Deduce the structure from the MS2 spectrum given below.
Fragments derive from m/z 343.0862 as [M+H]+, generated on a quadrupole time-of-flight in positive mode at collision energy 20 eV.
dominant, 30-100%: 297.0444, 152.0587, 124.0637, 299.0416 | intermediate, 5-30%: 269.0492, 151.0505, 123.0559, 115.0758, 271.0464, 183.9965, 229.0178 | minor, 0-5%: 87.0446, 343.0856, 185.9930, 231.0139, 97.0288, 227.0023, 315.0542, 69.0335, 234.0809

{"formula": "C15H16ClFN2O4", "smiles": "CCOC1(c2nnc(COc3ccc(F)cc3Cl)o2)CCOC1"}
